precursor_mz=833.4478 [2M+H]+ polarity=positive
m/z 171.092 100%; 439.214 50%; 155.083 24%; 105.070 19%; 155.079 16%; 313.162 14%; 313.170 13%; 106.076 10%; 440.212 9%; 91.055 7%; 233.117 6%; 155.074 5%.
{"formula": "C25H28N4O2", "smiles": "CC(c1ccccc1)N1CC(C(=O)N(C)Cc2cnn(Cc3ccccc3)c2)CC1=O", "name": "N-[(1-benzyl-1H-pyrazol-4-yl)methyl]-N-methyl-5-oxo-1-(1-phenylethyl)pyrrolidine-3-carboxamide", "instrument": "Bruker timsTOF Pro 2", "collision_energy": "60 eV", "ccs": "278.5"}
